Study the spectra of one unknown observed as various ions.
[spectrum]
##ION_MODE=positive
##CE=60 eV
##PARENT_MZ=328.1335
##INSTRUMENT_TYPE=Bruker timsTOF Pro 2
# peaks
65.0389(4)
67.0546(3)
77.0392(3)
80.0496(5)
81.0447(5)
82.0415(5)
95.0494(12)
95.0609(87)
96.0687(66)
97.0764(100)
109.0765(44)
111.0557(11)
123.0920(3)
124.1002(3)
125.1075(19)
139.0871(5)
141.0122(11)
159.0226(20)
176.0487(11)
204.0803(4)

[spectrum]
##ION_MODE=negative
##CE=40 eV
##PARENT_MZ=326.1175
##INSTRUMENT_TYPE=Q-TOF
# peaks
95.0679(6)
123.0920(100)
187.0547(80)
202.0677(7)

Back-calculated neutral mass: 327.1262 from 328.1335 as [M+H]+, 327.1248 from 326.1175 as [M-H]-.
{"formula": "C14H21N3O4S", "fragments": "from the [M-H]- precursor, 187.0547 C7H11N2O2S-, 123.0920 C7H11N2-", "smiles": "CCn1nc(C)c(S(=O)(=O)NC(COC)c2ccco2)c1C"}
